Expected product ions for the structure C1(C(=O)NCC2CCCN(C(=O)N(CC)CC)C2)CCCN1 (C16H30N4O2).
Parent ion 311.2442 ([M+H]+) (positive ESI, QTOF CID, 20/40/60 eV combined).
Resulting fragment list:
strong (>30%): 70.0651 [C4H8N+] 311.2442 [C16H31N4O2+]
medium (5-30%): 72.0443 [C3H6NO+] 98.0964 [C6H12N+] 100.0757 [C5H10NO+] 125.1075 [C7H13N2+] 141.1024 [C7H13N2O+] 169.0973 [C8H13N2O2+] 169.1342 [C9H17N2O+] 194.1655 [C11H20N3+] 197.1289 [C10H17N2O2+] 214.1917 [C11H24N3O+] 238.1550 [C12H20N3O2+]
weak (<5%): 74.0964 [C4H12N+] 81.0699 [C6H9+] 96.0811 [C6H10N+] 124.0759 [C7H10NO+]
Collision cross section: 174.4
